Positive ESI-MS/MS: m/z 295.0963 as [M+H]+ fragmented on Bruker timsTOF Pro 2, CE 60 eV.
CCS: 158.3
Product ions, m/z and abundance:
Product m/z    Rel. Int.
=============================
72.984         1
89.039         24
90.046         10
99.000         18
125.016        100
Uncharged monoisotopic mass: 294.0884
Fragment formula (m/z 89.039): C7H5+
Which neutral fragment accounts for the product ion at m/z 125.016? C6H10N4O2
Anyone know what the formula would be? C13H15ClN4O2
In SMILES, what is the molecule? Cn1cc(CN(CC(=O)O)Cc2ccc(Cl)cc2)nn1
Name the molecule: 2-{[(4-chlorophenyl)methyl][(1-methyl-1H-1,2,3-triazol-4-yl)methyl]amino}acetic acid
